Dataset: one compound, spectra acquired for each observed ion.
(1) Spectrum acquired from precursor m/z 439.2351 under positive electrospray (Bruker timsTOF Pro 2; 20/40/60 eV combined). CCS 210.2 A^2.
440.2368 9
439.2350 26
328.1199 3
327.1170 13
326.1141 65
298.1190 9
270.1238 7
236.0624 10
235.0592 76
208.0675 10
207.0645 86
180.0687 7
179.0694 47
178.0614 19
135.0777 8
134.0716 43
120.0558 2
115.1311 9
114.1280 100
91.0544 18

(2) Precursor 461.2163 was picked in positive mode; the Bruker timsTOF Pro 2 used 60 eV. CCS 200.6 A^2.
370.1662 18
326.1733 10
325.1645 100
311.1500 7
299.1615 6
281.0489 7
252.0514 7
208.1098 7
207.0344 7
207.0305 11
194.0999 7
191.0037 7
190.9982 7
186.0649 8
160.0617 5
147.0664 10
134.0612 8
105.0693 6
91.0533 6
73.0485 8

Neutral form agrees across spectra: 438.2278 from 439.2351 as [M+H]+, 438.2271 from 461.2163 as [M+Na]+.
Question: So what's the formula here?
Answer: C24H30N4O4
Question: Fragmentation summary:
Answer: from the [M+H]+ precursor, 326.1141 C17H16N3O4+; 178.0614 C8H8N3O2+; 134.0716 C7H8N3+; 114.1280 C7H16N+; 91.0544 C7H7+
Question: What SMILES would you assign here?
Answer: CC1CCCC(C)N1C(=O)Cn1nc2c(cc1=O)CN(C(=O)OCc1ccccc1)CC2
